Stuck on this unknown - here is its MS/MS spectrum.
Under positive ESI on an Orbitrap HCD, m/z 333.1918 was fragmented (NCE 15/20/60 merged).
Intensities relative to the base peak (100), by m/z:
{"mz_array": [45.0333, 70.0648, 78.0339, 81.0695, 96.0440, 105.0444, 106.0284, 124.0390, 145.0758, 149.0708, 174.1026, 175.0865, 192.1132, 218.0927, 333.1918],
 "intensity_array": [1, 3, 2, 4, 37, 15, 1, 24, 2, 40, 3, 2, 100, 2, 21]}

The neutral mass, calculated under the [M+H]+ assumption, is 333.1918 - 1.0073 = 332.1845 Da.
At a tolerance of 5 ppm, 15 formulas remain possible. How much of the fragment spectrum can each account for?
C17H24N4O3 -1.0 ppm, 100%
C11H25N8O2P +2.2 ppm, 96%
C10H24N10OS -3.0 ppm, 87%
C10H21FN10O2 +3.7 ppm, 96%
The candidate C17H24N4O3 wins on explained fragment intensity; error -1.0 ppm, RDBE 8.
Subformula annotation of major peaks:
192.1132 C10H14N3O+, loss of C7H11NO2
149.0708 C8H9N2O+, loss of C9H16N2O2
124.0390 C6H6NO2+, loss of C11H19N3O
105.0444 C6H5N2+, loss of C11H20N2O3
96.0440 C5H6NO+, loss of C12H19N3O2
81.0695 C6H9+, loss of C11H16N4O3
70.0648 C4H8N+, loss of C13H17N3O3
Pretty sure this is 4-(pyridine-2-carbonyl)-N-[(1r,4r)-4-hydroxycyclohexyl]piperazine-1-carboxamide, C17H24N4O3, SMILES C1CN(C(=O)NC2CCC(O)CC2)CCN1C(=O)c1ccccn1.
Because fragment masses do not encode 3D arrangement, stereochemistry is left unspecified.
